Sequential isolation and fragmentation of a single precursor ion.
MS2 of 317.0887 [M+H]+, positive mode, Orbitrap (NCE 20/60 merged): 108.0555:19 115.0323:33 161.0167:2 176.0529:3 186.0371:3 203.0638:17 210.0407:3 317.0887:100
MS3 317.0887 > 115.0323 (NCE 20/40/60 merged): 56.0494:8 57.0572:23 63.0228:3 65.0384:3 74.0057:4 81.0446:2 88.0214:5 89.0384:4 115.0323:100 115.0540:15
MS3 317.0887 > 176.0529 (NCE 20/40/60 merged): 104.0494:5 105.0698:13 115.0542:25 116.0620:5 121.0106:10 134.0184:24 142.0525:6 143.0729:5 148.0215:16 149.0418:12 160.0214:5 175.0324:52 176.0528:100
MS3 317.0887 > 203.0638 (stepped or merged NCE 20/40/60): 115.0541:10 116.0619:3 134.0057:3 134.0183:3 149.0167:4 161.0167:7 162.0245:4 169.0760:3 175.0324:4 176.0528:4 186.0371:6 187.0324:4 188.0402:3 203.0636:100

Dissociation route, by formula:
C15H17N4S2+ -(C11H10N2S)-> C4H7N2S+
C15H17N4S2+ -(C4H6N2S)-> C11H11N2S+
formula	C15H16N4S2
smiles	c12sc3ncnc(Sc4nccn4C)c3c1CCCCC2
